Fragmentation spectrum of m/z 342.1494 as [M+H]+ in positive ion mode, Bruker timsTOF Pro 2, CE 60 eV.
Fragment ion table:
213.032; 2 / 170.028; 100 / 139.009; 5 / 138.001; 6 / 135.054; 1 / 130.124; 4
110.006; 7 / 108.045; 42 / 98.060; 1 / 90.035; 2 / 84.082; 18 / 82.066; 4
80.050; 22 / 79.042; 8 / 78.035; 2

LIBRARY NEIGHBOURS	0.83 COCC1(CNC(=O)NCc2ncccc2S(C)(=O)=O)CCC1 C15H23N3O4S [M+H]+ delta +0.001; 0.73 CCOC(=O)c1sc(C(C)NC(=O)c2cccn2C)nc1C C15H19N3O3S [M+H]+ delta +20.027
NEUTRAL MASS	341.1409
FORMULA	C15H23N3O4S
PRECURSOR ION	C15H24N3O4S+
GROUPS	sulfone; urea; pyridine; pyrrolidine
SMILES	CCOCC1CCN(C(=O)NCc2ncccc2S(C)(=O)=O)C1
